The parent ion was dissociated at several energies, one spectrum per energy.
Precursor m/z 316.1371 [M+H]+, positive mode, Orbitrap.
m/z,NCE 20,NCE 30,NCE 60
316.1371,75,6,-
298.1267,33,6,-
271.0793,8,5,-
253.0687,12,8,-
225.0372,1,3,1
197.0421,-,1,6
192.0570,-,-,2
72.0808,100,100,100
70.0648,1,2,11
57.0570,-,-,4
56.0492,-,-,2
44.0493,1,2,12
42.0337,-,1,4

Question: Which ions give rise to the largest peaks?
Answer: 298.1267 C18H20NOS+; 253.0687 C16H13OS+; 72.0808 C4H10N+; 70.0648 C4H8N+; 44.0493 C2H6N+
Question: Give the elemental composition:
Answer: C18H21NO2S
Question: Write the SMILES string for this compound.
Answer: CN(C)CCOc1cccc2c1Sc1ccccc1CC2O
Question: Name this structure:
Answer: 6-[2-(dimethylamino)ethoxy]-10,11-dihydrodibenzo[b,f]thiepin-10-ol
